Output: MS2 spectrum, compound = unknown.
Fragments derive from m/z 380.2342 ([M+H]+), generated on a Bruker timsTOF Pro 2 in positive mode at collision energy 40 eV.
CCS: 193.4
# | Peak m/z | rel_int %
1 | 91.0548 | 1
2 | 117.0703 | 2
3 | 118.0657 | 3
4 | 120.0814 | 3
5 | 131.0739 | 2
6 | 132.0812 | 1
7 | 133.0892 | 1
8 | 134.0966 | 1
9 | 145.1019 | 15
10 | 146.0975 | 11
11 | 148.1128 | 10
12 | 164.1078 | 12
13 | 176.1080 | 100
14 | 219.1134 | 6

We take [M+H]+, so the intact neutral weighs 380.2342 - 1.0073 = 379.2269 Da.
35 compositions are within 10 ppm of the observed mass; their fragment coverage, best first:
C20H30FN3O3 -0.5 ppm, 99%
C23H29N3O2 +2.5 ppm, 99%
C20H33N3O2S -6.4 ppm, 99%
C21H34NO3P -1.9 ppm, 96%
C22H34ClNO2 -2.3 ppm, 96%
Equal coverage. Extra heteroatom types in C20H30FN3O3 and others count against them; C23H29N3O2 stands (+2.5 ppm, RDBE 11).
Fragment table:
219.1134 C12H15N2O2+, loss of C11H15N
176.1080 C11H14NO+, loss of C12H16N2O
164.1078 C10H14NO+, loss of C13H16N2O
148.1128 C10H14N+, loss of C13H16N2O2
146.0975 C10H12N+, loss of C13H18N2O2
145.1019 C11H13+, loss of C12H17N3O2
118.0657 C8H8N+, loss of C15H22N2O2
Fragment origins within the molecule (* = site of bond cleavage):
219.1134 *C(=O)NCc1ccccc1N1CCOCC1
176.1080 *Cc1ccccc1N1CCOCC1
164.1078 *c1ccccc1N1CCOCC1
145.1019 *C1CC(C)(C)c2ccccc21
It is 3-(3,3-dimethyl-2,3-dihydro-1H-inden-1-yl)-1-{[2-(morpholin-4-yl)phenyl]methyl}urea, C23H29N3O2; SMILES string CC1(C)CC(NC(=O)NCc2ccccc2N2CCOCC2)c2ccccc21.
